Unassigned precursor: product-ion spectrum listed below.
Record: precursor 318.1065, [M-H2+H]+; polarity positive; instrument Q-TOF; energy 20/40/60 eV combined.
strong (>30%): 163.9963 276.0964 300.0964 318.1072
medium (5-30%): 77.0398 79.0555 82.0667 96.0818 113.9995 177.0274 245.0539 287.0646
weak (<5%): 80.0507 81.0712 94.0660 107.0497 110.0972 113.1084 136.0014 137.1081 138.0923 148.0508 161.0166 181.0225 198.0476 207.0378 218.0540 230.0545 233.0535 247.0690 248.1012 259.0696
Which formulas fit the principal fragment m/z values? 300.0964 C16H15FN3S+; 287.0646 C15H12FN2OS+; 276.0964 C14H15FN3S+; 245.0539 C13H10FN2S+; 107.0497 C7H7O+; 96.0818 C6H10N+; 82.0667 C5H8N+; 81.0712 C6H9+. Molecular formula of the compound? C16H18FN3OS. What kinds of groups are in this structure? lactam, tertiary amine, benzene ring, thiazole, aryl fluoride. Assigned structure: CC1C(=O)NCCCN1Cc1csc(-c2ccc(F)cc2)n1.
